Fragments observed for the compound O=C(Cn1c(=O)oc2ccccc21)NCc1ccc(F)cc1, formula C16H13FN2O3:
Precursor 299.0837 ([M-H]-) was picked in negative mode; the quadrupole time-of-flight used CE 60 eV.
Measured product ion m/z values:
mz,Relative
90.036,3
93.035,56
118.030,100
120.045,96
134.025,38
